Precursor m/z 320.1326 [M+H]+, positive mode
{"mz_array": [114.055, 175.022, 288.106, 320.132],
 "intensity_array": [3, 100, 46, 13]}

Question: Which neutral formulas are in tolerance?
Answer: C8H22ClN5O6 (-1.7 ppm), C17H21NO3S (+3.5 ppm), C14H25NO3S2 (-7.1 ppm), C12H21F4NO2S (+7.6 ppm); 39 CHNOPSFCl formulas within 10 ppm
Question: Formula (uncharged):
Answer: C17H21NO3S
Question: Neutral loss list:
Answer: CH4O (methanol) to 288.106
Question: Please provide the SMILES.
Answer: Cc1ccc2sc(C(=O)N3CCOCC3CCOC)cc2c1
Question: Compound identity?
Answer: 3-(2-methoxyethyl)-4-(5-methyl-1-benzothiophene-2-carbonyl)morpholine
Question: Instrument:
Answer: Bruker timsTOF Pro 2
Question: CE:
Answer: 20 eV
Question: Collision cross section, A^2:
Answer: 174.5
